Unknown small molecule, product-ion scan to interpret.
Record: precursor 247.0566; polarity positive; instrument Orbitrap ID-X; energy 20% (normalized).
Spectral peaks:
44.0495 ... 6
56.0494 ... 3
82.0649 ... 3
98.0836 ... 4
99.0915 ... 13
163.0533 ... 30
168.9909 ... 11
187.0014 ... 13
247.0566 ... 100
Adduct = [M+H]+
Formula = C9H14N2O2S2
Smiles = O=S(=O)(c1cccs1)N1CCCNCC1
Name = 1-(THIOPHENE-2-SULFONYL)-1,4-DIAZEPANE
